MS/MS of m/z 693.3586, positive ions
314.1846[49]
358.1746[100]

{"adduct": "[2M+Na]+", "formula": "C17H25N3O4", "smiles": "CCc1noc(CC)c1CNC(=O)C1CCC(C(=O)O)N1C1CC1", "instrument": "Bruker timsTOF Pro 2", "collision_energy": "40 eV", "ccs": "243.7"}
